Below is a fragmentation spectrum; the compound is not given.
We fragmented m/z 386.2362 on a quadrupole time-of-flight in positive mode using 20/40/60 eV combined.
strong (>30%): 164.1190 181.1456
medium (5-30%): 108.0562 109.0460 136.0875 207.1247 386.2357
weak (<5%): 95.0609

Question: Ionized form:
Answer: [M+H]+
Question: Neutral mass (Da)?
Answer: 385.2278
Question: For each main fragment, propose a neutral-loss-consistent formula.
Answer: 207.1247 C10H15N4O+, 136.0875 C7H10N3+, 109.0460 C7H6F+
Question: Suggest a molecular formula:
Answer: C21H28FN5O
Question: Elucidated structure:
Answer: Cn1cc(N2CCCC(NC(=O)NC3(Cc4cccc(F)c4)CCC3)C2)cn1
